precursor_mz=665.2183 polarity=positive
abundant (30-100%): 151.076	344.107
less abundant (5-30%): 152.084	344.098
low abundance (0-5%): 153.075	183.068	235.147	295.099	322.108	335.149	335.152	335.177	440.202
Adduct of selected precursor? [2M+Na]+. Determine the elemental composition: C15H19N3O3S. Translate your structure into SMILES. C12CN(S(=O)(=O)c3cccc(C)c3C#N)CC1OCCN2C. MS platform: Bruker timsTOF Pro 2. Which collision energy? 60 eV.
